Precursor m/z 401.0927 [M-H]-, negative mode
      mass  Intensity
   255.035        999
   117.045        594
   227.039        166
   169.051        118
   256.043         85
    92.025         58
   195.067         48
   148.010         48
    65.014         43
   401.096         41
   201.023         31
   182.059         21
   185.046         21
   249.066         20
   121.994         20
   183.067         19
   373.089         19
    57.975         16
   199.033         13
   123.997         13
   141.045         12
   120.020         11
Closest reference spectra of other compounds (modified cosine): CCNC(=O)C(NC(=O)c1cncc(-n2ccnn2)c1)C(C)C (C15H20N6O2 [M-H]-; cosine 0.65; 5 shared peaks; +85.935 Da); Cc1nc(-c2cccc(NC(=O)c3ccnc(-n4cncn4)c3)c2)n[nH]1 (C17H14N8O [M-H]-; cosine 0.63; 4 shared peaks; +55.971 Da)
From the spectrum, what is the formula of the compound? C19H14N8OS
Determine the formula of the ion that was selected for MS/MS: C19H13N8OS-
Functional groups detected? thioether; benzene ring; pyrimidine
Enter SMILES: O=c1cc(CSc2nnnn2-c2ccccc2)nc2nc(-c3ccccc3)[nH]n12
MS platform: Orbitrap ID-X
CE: stepped or merged NCE 20/30/60
